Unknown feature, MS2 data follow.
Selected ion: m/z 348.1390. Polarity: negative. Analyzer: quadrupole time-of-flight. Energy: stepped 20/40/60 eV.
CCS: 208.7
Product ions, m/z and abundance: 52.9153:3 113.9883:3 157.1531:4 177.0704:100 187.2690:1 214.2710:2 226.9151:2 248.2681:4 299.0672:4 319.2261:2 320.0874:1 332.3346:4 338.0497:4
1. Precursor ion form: [M-H]-
2. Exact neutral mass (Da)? 349.1460
3. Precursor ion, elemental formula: C17H22N3O3S-
4. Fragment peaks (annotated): 177.0704 C6H13N2O2S-
5. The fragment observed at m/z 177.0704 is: C6H13N2O2S-
6. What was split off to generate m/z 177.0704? C11H9NO
7. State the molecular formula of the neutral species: C17H23N3O3S
8. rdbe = 8
9. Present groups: sulfonamide; urea; benzene ring; piperidine
10. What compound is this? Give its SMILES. NS(=O)(=O)CC1CCN(C(=O)NC2C3Cc4ccccc4C32)CC1
